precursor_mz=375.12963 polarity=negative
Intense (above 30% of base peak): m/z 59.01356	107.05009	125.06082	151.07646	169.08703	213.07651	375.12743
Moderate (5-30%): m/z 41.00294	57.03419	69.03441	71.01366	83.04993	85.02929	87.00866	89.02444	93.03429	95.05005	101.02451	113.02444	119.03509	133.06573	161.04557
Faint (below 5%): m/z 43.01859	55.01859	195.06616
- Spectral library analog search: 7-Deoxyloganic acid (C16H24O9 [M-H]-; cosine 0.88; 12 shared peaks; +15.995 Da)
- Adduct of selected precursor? [M-H]-
- Which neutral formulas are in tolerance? C16H24O10 (-0.1 ppm), C10H25N4O9P (+2.6 ppm), C13H25FO11 (-3.1 ppm), C17H25FO6S (+3.5 ppm), C15H27F3O3S2 (+4.1 ppm); 55 CHNOPSFCl formulas within 5 ppm
- Provide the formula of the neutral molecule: C16H24O10
- Which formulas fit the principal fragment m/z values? 169.08703 C9H13O3-; 151.07646 C9H11O2-; 59.01356 C2H3O2-
- What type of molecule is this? Prenol lipids / Terpene glycosides
- Biosynthetic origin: Terpenoids / Monoterpenoids
- SMILES: CC1(O)CCC2C(C(=O)O)=COC(OC3OC(CO)C(O)C(O)C3O)C21
- Can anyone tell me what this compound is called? Mussaenosidic acid
- Which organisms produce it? Cistanche tubulosa, Cistanche phelypaea, Utricularia australis, Scutellaria albida and 12 more
- MS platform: Orbitrap ID-X
- CE: merged NCE 20/30/60
